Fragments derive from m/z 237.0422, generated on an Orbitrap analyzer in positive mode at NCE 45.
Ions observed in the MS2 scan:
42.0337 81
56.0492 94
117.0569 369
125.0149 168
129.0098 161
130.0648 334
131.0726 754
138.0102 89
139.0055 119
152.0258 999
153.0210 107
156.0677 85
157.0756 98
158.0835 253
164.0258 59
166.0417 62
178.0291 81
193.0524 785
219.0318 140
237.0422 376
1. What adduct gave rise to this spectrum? [M+H]+
2. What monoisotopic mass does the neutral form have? 236.0353
3. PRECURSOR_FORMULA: C11H10ClN2O2+
4. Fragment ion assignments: 219.0318 C11H8ClN2O+, 193.0524 C10H10ClN2+, 158.0835 C10H10N2+, 157.0756 C10H9N2+, 125.0149 C7H6Cl+
5. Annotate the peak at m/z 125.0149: C7H6Cl+
6. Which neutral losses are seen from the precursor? H2O (water) to 219.0318; CO2 (carbon dioxide) to 193.0524
7. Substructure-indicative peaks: 125.0149 = chlorobenzyl
8. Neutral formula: C11H9ClN2O2
9. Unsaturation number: 8
10. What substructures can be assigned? carboxylic acid; benzene ring; pyrazole; aryl chloride
11. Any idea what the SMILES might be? Cc1c(C(=O)O)cnn1-c1cccc(Cl)c1
